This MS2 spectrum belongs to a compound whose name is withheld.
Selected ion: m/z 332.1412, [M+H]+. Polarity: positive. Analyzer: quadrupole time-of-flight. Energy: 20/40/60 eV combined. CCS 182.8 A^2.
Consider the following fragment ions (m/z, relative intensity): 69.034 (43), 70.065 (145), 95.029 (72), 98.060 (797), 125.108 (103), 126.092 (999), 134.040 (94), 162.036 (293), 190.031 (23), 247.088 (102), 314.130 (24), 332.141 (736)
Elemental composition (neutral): C17H18FN3O3. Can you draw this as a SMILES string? O=C(NCCCN1CCCC1=O)c1cc(-c2cccc(F)c2)no1.
